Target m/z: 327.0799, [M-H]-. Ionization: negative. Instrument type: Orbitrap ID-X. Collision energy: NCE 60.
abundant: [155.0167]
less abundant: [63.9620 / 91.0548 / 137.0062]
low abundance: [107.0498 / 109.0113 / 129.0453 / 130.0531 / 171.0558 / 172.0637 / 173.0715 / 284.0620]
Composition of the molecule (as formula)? C17H16N2O3S. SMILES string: c1cccc(S(=O)(=O)Nc2ccc(-c3cnc(C)o3)cc2)c1C.
